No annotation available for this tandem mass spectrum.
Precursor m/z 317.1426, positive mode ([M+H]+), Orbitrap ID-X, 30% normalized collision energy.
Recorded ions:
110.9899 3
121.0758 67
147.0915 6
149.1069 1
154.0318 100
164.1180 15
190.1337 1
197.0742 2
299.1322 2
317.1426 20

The [M+H]+ assignment implies a neutral mass of 317.1426 - 1.0073 = 316.1353 Da.
Accurate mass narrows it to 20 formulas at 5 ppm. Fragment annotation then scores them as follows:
C16H20N4OS -1.5 ppm, 100%
C13H18F2N4O3 +2.0 ppm, 46%
C9H17FN10S +3.4 ppm, 46%
Anyone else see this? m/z 110.9899 fits C5H3OS+ from C16H20N4OS but nothing from C13H18F2N4O3.
Best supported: C16H20N4OS, mass error -1.5 ppm, RDBE 9.
Peak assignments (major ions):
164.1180 C9H14N3+, loss of C7H7NOS
154.0318 C7H8NOS+, loss of C9H13N3
147.0915 C9H11N2+, loss of C7H10N2OS
121.0758 C7H9N2+, loss of C9H12N2OS
110.9899 C5H3OS+, loss of C11H18N4
Bond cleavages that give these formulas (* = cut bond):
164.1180 *N1CCN(c2ccccn2)CC1
154.0318 *CCNC(=O)c1cccs1
147.0915 *CCN(CC*)c1ccccn1
110.9899 *C(=O)c1cccs1
Result: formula C16H20N4OS, SMILES O=C(NCCN1CCN(c2ccccn2)CC1)c1cccs1
